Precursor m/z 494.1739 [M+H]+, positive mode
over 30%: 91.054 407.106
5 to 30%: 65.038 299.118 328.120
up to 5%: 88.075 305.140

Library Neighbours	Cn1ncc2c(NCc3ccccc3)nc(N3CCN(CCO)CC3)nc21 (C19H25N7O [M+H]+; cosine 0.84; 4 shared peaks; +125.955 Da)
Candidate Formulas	C26H27N3O5S (-1.1 ppm), C17H36ClN3O7S2 (-3.4 ppm), C21H31Cl2F2N5S (+4.2 ppm), C18H34ClFNO9P (+4.6 ppm); 166 CHNOPSFCl formulas within 5 ppm
Formula	C26H27N3O5S
Smiles	CS(=O)(=O)N(Cc1ccccc1)c1ccccc1C(=O)Nc1ccccc1C(=O)N1CCOCC1
Instrument	Orbitrap ID-X, MSn scans merged into one pseudo-MS2
Collision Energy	merged NCE 15/20/40/60
